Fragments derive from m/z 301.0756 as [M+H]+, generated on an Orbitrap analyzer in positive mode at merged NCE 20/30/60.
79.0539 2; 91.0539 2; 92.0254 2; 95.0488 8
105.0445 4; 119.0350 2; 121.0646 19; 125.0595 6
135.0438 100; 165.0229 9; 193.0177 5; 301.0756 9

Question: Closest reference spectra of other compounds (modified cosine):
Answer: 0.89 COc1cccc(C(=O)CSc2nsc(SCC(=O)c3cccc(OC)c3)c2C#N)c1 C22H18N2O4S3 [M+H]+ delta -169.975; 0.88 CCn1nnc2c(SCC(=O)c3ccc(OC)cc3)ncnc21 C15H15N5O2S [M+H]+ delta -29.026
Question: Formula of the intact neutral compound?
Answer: C14H12N4O2S
Question: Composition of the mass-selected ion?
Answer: C14H13N4O2S+
Question: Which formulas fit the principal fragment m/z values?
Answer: 193.0177 C7H5N4OS+; 165.0229 C6H5N4S+; 135.0438 C8H7O2+; 121.0646 C8H9O+; 95.0488 C6H7O+
Question: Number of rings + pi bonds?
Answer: 11
Question: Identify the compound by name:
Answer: 1-(4-methoxyphenyl)-2-(7H-purin-6-ylsulfanyl)ethanone
Question: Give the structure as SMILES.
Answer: COc1ccc(C(=O)CSc2ncnc3nc[nH]c23)cc1
